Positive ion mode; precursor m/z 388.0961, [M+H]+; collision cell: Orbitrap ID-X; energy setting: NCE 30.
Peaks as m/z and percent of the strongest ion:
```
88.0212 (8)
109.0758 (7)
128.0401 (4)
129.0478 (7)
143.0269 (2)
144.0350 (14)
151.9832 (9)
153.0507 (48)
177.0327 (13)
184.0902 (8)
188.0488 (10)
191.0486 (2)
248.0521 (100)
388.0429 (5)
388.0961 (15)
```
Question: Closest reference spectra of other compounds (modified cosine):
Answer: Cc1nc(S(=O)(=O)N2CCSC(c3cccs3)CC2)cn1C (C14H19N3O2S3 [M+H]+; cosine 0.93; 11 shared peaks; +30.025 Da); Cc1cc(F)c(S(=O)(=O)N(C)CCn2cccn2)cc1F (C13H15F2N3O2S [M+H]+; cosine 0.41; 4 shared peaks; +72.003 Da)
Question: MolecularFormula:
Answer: C16H19F2N3O2S2
Question: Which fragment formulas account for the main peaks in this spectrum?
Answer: 248.0521 C8H14N3O2S2+; 188.0488 C6H10N3O2S+; 153.0507 C9H7F2+
Question: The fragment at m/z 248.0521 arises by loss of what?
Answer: C8H6F2
Question: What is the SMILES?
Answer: Cc1nc(S(=O)(=O)N2CCSC(c3cc(F)ccc3F)CC2)cn1C
